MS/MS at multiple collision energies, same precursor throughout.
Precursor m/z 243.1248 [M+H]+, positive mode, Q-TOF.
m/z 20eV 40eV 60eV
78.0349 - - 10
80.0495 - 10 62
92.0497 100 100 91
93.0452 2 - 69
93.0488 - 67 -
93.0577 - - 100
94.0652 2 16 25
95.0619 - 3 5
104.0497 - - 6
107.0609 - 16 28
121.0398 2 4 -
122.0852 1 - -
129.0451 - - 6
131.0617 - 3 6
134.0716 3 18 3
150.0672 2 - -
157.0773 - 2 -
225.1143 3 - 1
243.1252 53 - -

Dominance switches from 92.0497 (C6H6N+) to 93.0577 (C6H7N+) across the collision energy range.
Which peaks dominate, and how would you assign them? 134.0716 C7H8N3+, 107.0609 C6H7N2+, 94.0652 C6H8N+, 93.0577 C6H7N+, 93.0452 C5H5N2+, 92.0497 C6H6N+, 80.0495 C5H6N+, 78.0349 C5H4N+
Best-fit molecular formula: C13H14N4O
Structure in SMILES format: Cc1cnc(C(=O)N(C)Cc2cccnc2)cn1
